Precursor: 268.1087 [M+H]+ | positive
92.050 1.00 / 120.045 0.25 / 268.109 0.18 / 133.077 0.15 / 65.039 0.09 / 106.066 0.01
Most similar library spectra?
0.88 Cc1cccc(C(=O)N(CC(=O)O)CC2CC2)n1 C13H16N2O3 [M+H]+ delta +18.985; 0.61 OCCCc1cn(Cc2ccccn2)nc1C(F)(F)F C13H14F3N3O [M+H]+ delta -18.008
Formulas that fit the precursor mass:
C15H13N3O2 (+2.4 ppm), C10H14ClN7 (+5.6 ppm), C9H15F2N3O4 (-6.1 ppm); 19 CHNOPSFCl formulas within 10 ppm
Write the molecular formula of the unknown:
C15H13N3O2
Structural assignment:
Cc1cccc(C(=O)N(C)c2nc3ccccc3o2)n1
Which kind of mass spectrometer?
Bruker timsTOF Pro 2
Which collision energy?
stepped 20/40/60 eV
Collision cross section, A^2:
156.4
